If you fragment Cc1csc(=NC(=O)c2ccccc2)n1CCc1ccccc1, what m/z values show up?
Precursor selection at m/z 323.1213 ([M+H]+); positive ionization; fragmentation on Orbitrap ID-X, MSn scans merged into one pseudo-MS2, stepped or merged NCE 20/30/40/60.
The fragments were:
323.1211 (100.0) 105.0696 (91.7) 105.0332 (78.6) 51.0229 (67.7) 77.0384 (63.2)
95.0490 (62.9) 79.0540 (22.3) 105.0445 (17.4) 103.0540 (13.7) 53.0385 (8.9)
219.0586 (2.1) 128.0620 (2.1)
